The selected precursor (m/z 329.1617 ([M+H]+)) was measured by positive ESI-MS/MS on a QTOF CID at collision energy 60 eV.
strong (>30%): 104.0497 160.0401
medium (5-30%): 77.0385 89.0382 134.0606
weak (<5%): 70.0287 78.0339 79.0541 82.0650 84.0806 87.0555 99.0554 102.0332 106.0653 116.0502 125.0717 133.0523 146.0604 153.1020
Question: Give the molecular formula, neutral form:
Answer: C17H20N4O3
Question: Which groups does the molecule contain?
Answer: amide; urea; pyridine; piperidine; furan
Question: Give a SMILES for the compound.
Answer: C1CCC(N2CCNC2=O)CN1C(=O)c1cc2nc(C)ccc2o1
